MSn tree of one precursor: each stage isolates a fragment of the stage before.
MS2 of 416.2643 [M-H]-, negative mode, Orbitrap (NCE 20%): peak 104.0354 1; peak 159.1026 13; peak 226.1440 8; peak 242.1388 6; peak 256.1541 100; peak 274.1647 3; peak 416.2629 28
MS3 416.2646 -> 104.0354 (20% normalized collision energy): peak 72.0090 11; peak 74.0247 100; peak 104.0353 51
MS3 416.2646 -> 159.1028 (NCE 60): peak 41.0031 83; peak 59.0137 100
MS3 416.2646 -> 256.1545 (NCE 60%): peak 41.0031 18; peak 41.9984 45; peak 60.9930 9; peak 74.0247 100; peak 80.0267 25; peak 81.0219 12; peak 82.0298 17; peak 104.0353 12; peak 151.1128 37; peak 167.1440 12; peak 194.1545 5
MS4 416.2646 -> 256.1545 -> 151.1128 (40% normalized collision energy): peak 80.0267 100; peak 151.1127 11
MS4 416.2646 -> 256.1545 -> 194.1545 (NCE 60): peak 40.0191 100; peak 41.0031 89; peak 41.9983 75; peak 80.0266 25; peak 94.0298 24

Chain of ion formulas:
C21H38NO7- -(C18H32O4)-> C3H6NO3-
C21H38NO7- -(C13H23NO4)-> C8H15O3-
C21H38NO7- -(C8H16O3)-> C13H22NO4- -(C3H7NO3)-> C10H15O-
C21H38NO7- -(C8H16O3)-> C13H22NO4- -(CH2O3)-> C12H20NO-
{"formula": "C21H39NO7", "smiles": "CC(C)CCCCC(CC(=O)NC(CO)C(=O)O)OC(=O)CC(O)CCC(C)C"}
